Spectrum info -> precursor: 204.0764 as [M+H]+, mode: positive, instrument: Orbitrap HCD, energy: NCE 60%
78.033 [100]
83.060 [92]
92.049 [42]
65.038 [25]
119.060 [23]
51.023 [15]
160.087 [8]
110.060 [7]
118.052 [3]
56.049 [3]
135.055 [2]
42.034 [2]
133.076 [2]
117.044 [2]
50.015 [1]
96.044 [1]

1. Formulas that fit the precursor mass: C7H13ClF3N (+1.3 ppm), C10H9N3O2 (-1.7 ppm), C5H10ClN7 (+2.5 ppm), C5H9F4N3O (+4.7 ppm)
2. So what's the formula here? C10H9N3O2
3. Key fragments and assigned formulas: 160.087 C9H10N3+, 83.060 C4H7N2+, 78.033 C5H4N+
4. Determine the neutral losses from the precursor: CO2 (carbon dioxide) to 160.087
5. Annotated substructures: carboxylic acid, pyridine, imidazole
6. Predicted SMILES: Cc1nccn1-c1ccnc(C(=O)O)c1
